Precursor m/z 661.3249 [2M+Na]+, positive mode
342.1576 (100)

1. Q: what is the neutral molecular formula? C20H21N3O
2. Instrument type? Bruker timsTOF Pro 2
3. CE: 40 eV
4. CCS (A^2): 255.4
